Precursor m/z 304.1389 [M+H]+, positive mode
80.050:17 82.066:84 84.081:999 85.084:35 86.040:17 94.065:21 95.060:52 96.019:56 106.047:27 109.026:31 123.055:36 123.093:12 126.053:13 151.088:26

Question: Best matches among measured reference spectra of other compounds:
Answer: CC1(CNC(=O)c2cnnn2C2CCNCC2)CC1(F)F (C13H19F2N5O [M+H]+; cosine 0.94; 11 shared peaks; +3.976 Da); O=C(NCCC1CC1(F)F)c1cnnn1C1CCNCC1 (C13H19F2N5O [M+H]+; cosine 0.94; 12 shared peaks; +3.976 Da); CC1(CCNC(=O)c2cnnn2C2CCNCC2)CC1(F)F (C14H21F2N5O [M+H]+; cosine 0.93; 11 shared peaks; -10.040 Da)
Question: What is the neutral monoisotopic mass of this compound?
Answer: 303.1307
Question: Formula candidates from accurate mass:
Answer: C14H20ClF2N3 (+0.8 ppm), C12H16F3N5O (+3.1 ppm), C15H15F2N5 (+6.8 ppm), C11H20F3NO5 (+7.5 ppm); 29 CHNOPSFCl formulas within 10 ppm
Question: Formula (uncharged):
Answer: C12H16F3N5O
Question: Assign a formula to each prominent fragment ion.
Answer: 109.026 C4H4F3+, 96.019 C3H2N3O+, 84.081 C5H10N+, 82.066 C5H8N+
Question: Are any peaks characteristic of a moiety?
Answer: 84.081 = tetrahydropyridinium (piperidine type)
Question: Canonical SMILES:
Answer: n1ncc(C(=O)NC2CC2C(F)(F)F)n1C1CCNCC1
Question: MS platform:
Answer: Bruker timsTOF Pro 2
Question: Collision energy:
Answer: 40 eV
Question: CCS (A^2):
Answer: 175.9
